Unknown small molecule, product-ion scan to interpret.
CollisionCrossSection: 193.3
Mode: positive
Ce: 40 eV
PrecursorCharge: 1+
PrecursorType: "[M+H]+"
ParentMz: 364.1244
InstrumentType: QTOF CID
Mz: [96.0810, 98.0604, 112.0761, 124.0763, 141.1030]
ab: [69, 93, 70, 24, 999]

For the [M+H]+ case the neutral comes to 364.1244 - 1.0073 = 363.1171 Da.
Exam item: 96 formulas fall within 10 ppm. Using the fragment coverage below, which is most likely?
C10H18ClN9O4 +0.3 ppm, 100%
C10H17F4N5O5 +1.5 ppm, 100%
C16H18FN5O2S +1.7 ppm, 100%
C15H17N5O6 -2.1 ppm, 100%
C11H13F4N9O -2.2 ppm, 100%
The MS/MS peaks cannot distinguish C16H18FN5O2S from C15H17N5O6. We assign C16H18FN5O2S (+1.7 ppm error, RDBE 10).
Here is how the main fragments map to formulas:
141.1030 C7H13N2O+, loss of C9H6FN3OS
112.0761 C6H10NO+, loss of C10H9FN4OS
98.0604 C5H8NO+, loss of C11H11FN4OS
96.0810 C6H10N+, loss of C10H9FN4O2S
Substructure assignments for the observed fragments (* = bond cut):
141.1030 *CN1CCC(C(N)=O)CC1
96.0810 *CN1CCC(*)CC1
In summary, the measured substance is NC(=O)C1CCN(Cc2nnc(C(=O)Nc3ccc(F)cc3)s2)CC1, of composition C16H18FN5O2S.
